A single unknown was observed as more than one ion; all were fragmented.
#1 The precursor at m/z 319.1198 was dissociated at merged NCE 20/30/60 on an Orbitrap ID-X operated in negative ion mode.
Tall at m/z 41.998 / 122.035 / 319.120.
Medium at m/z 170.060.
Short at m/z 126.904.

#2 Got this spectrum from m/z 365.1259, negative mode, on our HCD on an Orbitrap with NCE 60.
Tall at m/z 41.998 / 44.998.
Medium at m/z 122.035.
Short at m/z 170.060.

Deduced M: 320.1271 from 319.1198 as [M-H]-; 320.1277 from 365.1259 as [M+HCOO]-.
formula	C18H16N4O2
fragments	from the [M+HCOO]- precursor, 170.060 C11H8NO-, 41.998 CNO-
name	N-[2-(2-naphthoylamino)ethyl]-2-pyrazinecarboxamide
smiles	O=C(NCCNC(=O)c1cnccn1)c1ccc2ccccc2c1
